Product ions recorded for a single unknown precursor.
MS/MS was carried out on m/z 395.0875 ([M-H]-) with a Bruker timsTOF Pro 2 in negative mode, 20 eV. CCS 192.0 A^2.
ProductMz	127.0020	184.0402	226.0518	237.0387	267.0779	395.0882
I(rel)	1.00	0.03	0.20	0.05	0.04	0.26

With [M-H]- as the ion type, we get M = 395.0875 + 1.0073 = 396.0948.
Taking C21H17FN2O3S from the 213 candidates at 10 ppm (+1.0 ppm error, RDBE 14).
Here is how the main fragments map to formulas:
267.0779 C15H11N2O3-, loss of C6H5FS
226.0518 C13H8NO3-, loss of C8H8FNS
127.0020 C6H4FS-, loss of C15H12N2O3
The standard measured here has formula C21H17FN2O3S and structure Cc1noc(C)c1NC(=O)c1oc2ccccc2c1CSc1ccccc1F.
